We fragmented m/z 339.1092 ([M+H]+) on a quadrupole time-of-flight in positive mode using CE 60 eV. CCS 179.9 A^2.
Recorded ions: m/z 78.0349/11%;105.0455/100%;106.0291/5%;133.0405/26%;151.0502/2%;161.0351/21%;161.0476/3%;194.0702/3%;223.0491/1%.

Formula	C17H14N4O4
Groups	methoxy; benzene ring; imidazole
Smiles	COc1ccc(-c2noc(-c3cccc4[nH]c(=O)[nH]c34)n2)cc1OC
